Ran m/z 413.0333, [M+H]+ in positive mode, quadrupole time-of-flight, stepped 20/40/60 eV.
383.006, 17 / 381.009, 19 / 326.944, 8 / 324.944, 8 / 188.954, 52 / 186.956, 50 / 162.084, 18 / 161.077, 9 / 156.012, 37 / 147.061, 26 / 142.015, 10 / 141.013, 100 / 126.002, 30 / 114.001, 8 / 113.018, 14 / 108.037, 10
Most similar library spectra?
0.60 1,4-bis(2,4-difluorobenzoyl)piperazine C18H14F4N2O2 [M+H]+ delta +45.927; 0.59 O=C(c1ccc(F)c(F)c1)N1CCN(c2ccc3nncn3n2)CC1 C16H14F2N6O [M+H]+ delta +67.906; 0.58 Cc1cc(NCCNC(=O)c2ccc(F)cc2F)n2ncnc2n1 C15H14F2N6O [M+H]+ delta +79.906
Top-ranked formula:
C17H18BrFN2O2S
Which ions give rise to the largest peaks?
381.009 C16H15BrFN2OS+, 186.956 C7H5BrF+, 162.084 C11H11F+, 161.077 C11H10F+, 156.012 C6H6NO2S+
What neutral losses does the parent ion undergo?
CH4O (methanol) to 381.009
Structure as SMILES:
Fc1cc(Br)cc(C(CC2CC2)NC(=O)c2scnc2COC)c1
